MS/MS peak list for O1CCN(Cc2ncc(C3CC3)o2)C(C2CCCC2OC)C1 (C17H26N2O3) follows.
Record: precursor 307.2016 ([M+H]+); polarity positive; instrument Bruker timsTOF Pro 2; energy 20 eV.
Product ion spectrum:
tall (above 30% of base peak)	100.0761 [C5H10NO+] 122.0604 [C7H8NO+] 207.1131 [C11H15N2O2+] 307.2021 [C17H27N2O3+]
medium (5-30%)	275.1758 [C16H23N2O2+]
short (below 5%)	198.1491 [C11H20NO2+]
Collision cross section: 173.6
